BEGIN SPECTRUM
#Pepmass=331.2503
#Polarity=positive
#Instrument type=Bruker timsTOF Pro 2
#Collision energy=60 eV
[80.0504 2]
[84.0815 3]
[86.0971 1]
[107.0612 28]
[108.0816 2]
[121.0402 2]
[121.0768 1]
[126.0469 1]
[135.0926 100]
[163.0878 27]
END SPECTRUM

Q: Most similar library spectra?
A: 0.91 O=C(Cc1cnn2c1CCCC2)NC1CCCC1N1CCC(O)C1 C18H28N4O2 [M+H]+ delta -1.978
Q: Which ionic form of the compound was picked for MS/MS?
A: [M+H]+
Q: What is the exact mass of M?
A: 330.2420
Q: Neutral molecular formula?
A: C19H30N4O
Q: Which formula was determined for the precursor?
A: C19H31N4O+
Q: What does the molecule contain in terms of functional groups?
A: amide; tertiary amine; piperidine; pyrazole
Q: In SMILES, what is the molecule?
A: O=C(Cc1cnn2c1CCCC2)N1CCC(N2CCCCC2)CC1
Q: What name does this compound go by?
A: 1-{[1,4'-bipiperidin]-1'-yl}-2-{4H,5H,6H,7H-pyrazolo[1,5-a]pyridin-3-yl}ethan-1-one
